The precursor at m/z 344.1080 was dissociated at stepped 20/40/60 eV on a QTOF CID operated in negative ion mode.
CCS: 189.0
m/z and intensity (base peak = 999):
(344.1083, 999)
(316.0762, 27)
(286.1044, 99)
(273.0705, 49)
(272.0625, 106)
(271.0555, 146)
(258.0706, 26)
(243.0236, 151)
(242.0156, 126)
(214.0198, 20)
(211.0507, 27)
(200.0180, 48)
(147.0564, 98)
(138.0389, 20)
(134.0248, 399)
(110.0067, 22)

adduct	[M-H]-
formula	C17H19N3O3S
smiles	CCSc1ccc(C(=O)Nc2cccc(OCC(=O)NC)c2)cn1
